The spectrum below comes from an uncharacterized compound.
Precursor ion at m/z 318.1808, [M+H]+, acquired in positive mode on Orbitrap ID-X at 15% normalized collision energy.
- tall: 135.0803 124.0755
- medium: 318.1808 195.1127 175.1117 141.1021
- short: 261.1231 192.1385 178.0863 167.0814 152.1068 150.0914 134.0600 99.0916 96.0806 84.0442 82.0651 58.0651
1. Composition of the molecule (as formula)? C17H23N3O3
2. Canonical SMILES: COc1cc(C)cc(CNC(=O)NC2CC(=O)N(C3CC3)C2)c1
3. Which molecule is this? 3-(1-cyclopropyl-5-oxopyrrolidin-3-yl)-1-[(3-methoxy-5-methylphenyl)methyl]urea
